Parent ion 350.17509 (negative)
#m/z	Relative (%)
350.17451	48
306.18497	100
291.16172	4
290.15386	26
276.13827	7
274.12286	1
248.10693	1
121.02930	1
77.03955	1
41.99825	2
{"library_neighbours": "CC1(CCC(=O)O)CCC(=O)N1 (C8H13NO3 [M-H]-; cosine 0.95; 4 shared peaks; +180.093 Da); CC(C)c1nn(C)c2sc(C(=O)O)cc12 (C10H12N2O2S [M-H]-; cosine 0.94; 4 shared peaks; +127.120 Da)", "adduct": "[M-H]-", "formula": "C22H25NO3", "fragments": "306.18497 C21H24NO-; 291.16172 C20H21NO-; 290.15386 C20H20NO-; 276.13827 C19H18NO-", "neutral_losses": "CO2 (carbon dioxide) to 306.18497", "rdbe": "11", "class": "Tetralins", "groups": "carboxylic acid, amide, benzene ring", "name": "Tamibarotene", "smiles": "CC1(C)CCC(C)(C)c2cc(NC(=O)c3ccc(C(=O)O)cc3)ccc21", "instrument": "Orbitrap ID-X, MSn scans merged into one pseudo-MS2", "collision_energy": "NCE 20/30/40/60 merged"}
